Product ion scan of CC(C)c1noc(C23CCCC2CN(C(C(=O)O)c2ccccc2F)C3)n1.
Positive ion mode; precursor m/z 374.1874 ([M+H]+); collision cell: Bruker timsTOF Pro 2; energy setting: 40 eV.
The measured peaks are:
{"Mz": [328.182, 286.135, 262.124, 216.119, 153.035, 149.052, 138.092, 125.040, 110.097, 109.089, 97.045, 81.070],
 "RelativeIntensity": [338, 882, 496, 89, 420, 106, 99, 778, 1000, 185, 271, 104]}
